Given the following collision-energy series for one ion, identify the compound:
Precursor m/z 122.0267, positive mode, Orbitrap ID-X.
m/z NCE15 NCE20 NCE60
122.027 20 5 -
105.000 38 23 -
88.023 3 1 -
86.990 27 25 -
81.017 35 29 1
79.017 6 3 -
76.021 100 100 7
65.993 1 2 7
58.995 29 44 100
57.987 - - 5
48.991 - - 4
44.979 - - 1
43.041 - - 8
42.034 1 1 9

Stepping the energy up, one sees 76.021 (C2H6NS+) lose its lead to 58.995 (C2H3S+).
{"adduct": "[M+H]+", "fragments": "105.000 C3H5O2S+; 86.990 C3H3OS+; 76.021 C2H6NS+; 58.995 C2H3S+", "formula": "C3H7NO2S", "smiles": "NC(CS)C(=O)O", "name": "L-cysteine", "reported_from": "Homo sapiens, Escherichia coli, Spinacia oleracea and others"}
